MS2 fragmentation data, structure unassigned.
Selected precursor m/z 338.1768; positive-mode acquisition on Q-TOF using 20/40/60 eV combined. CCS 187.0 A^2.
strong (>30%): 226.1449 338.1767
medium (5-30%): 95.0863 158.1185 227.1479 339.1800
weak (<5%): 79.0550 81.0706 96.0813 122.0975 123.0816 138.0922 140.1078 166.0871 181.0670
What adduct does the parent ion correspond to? [M+H]+
Provide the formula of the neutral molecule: C18H24FNO4
Structure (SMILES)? O=C(O)CCC1CCN(C(=O)CCCOc2ccc(F)cc2)CC1
